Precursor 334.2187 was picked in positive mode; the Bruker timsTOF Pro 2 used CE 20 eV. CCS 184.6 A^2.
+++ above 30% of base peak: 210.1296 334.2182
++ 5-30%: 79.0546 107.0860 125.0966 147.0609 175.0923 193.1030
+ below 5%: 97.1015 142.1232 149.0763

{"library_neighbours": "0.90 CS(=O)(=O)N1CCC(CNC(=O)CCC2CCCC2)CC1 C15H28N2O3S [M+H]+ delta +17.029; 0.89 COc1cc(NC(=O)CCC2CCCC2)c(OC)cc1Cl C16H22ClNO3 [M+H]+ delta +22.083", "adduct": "[M+H]+", "neutral_mass": "333.2104", "formula": "C20H28FNO2", "groups": "amide; benzene ring; aryl fluoride", "smiles": "c1(C2(CNC(=O)CCC3CCCC3)CCOCC2)cccc(F)c1"}
